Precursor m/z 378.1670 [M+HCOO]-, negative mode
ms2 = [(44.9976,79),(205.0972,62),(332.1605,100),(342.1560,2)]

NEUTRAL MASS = 333.1689
FORMULA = C17H23N3O4
PRECURSOR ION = C18H24N3O6-
NEUTRAL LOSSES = CH2O2 (formic acid from the adduct) to 332.1605
SMILES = N1(C(=O)OC)CCc2ccc(NC(=O)NC3CCOCC3)cc2C1
INSTRUMENT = Orbitrap ID-X
COLLISION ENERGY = 20% (normalized)
